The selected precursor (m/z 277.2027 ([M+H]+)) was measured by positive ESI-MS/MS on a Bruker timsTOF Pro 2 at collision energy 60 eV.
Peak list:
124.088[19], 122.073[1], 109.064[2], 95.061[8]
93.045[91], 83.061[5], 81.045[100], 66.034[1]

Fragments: 124.088 C6H10N3+, 95.061 C5H7N2+, 93.045 C5H5N2+, 83.061 C4H7N2+, 81.045 C4H5N2+
Formula: C15H24N4O
Groups: urea
Smiles: n1ccnc(CN(C)C(=O)NC2C(C)CCCC2C)c1
